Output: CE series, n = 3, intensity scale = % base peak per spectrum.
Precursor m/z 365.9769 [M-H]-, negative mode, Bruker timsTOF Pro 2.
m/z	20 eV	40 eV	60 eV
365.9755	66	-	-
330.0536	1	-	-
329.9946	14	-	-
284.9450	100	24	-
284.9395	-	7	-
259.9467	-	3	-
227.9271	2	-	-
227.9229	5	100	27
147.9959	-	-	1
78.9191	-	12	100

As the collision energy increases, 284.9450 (C10H7BrClN2O-) gives way to 78.9191 (Br-) as the dominant ion.
Formula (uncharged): C13H11BrClN5O. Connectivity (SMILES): CN(Cc1nnc[nH]1)C(=O)c1[nH]c2ccc(Br)cc2c1Cl.
